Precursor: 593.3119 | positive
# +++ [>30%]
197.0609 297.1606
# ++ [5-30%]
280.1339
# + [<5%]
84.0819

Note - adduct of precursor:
[2M+H]+
Neutral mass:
296.1525
Empirical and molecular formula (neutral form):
C18H20N2O2
PRECURSOR_FORMULA:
C36H41N4O4+
Predicted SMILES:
C1(N)CCCN(C(=O)c2ccccc2Oc2ccccc2)C1
Instrument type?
Bruker timsTOF Pro 2
CE:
20/40/60 eV combined
Collision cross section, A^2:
234.0
